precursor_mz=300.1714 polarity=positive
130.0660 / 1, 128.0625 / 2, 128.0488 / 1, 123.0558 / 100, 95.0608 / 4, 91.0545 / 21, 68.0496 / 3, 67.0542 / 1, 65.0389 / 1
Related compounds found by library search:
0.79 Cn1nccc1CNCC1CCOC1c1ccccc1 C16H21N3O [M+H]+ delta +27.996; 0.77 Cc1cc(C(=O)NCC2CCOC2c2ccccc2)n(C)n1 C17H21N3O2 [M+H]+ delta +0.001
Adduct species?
[M+H]+
What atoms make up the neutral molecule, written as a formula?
C17H21N3O2
Molecule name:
[1-(4,5-dimethyl-1H-pyrazole-3-carbonyl)-3-phenylpyrrolidin-3-yl]methanol
Structure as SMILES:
Cc1[nH]nc(C(=O)N2CCC(CO)(c3ccccc3)C2)c1C
Which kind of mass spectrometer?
Bruker timsTOF Pro 2
Which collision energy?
60 eV
CCS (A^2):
172.3
